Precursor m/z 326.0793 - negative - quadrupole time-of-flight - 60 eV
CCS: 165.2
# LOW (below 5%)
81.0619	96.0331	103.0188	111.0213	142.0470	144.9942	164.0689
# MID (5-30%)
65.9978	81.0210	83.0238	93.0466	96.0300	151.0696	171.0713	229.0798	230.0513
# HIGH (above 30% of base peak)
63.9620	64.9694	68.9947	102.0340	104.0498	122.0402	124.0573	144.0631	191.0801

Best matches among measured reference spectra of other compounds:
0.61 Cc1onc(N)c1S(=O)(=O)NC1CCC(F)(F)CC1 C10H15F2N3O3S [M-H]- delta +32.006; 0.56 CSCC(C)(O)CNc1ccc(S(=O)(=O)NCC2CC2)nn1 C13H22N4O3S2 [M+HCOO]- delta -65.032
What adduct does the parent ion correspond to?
[M-H]-
What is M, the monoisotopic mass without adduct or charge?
327.0864
What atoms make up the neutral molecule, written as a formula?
C11H16F3N3O3S
Give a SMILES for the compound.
Cc1onc(N)c1S(=O)(=O)NC1CCC(C(F)(F)F)CC1
